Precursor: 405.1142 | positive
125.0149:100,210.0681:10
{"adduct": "[M+H]+", "candidate_formulas": "C14H26FO8PS (-0.2 ppm), C8H21Cl2F3N8O3 (+0.9 ppm), C19H21ClN4O2S (-1.1 ppm); 99 CHNOPSFCl formulas within 5 ppm", "formula": "C19H21ClN4O2S", "fragments": "210.0681 C11H13ClNO+; 125.0149 C7H6Cl+", "smiles": "O=C(CCCSc1ccc(NC(=O)C2CC2)nn1)NCc1ccccc1Cl", "instrument": "Orbitrap ID-X", "collision_energy": "NCE 60%"}
